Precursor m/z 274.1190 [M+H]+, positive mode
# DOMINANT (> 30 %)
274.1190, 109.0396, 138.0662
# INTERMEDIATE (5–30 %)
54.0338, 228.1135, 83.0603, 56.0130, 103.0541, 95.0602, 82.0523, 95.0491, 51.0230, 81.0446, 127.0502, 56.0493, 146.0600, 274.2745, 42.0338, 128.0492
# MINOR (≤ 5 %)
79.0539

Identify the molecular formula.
C14H15N3O3
Identify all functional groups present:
carboxylic acid; amide; benzene ring; pyrazole
Enter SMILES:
Cn1nccc1C(=O)NCC(C(=O)O)c1ccccc1
Which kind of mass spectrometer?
Orbitrap ID-X, MSn scans merged into one pseudo-MS2
Which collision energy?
merged NCE 20/30/40/60
